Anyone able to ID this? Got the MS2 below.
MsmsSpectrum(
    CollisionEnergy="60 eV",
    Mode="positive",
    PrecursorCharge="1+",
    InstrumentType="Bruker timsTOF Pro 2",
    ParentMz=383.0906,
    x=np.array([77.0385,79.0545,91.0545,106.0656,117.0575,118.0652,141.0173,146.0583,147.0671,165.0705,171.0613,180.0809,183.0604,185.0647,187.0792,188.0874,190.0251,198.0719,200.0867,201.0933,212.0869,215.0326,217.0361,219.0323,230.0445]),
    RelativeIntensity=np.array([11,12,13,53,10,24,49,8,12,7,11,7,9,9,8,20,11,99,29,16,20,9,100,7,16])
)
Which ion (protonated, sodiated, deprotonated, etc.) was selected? [M+H]+
Propose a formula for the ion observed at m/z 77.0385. C6H5+
Key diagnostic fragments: 77.0385 = phenyl
Give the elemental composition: C17H19FN2O3S2
Unsaturation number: 9
Give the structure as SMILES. Cc1ccc(NC(=O)CSc2ccccc2F)cc1S(=O)(=O)N(C)C
